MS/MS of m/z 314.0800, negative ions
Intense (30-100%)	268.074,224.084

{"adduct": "[M+HCOO]-", "candidate_formulas": "C13H16ClNO3 (-0.3 ppm), C12H16NO4P (+0.4 ppm), C12H8FN7 (-2.7 ppm), C14H11F4N (-3.6 ppm), C9H17FNO5P (-3.9 ppm); 13 CHNOPSFCl formulas within 5 ppm", "formula": "C13H16ClNO3", "neutral_losses": "CH2O2 (formic acid from the adduct) to 268.074", "rdbe": "6", "groups": "carboxylic acid, amide, benzene ring, aryl chloride", "smiles": "CC(C)(C)C(=O)NCc1ccc(Cl)c(C(=O)O)c1", "name": "2-chloro-5-[(2,2-dimethylpropanamido)methyl]benzoic acid", "instrument": "Orbitrap ID-X", "collision_energy": "NCE 20"}
